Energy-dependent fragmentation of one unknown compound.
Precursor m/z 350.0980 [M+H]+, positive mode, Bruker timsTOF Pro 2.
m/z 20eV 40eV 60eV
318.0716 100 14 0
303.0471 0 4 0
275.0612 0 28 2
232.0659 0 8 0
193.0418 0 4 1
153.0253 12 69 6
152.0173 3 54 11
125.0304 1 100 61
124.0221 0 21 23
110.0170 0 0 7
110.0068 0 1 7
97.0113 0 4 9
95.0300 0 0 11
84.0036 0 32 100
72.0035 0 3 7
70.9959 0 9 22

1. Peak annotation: 318.0716 C15H13FN3O2S+; 95.0300 C6H4F+
2. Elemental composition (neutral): C16H16FN3O3S
3. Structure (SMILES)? COc1cc(-c2noc(-c3sc(C(C)OC)nc3C)n2)ccc1F
4. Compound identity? 3-(4-fluoro-3-methoxyphenyl)-5-[2-(1-methoxyethyl)-4-methyl-1,3-thiazol-5-yl]-1,2,4-oxadiazole
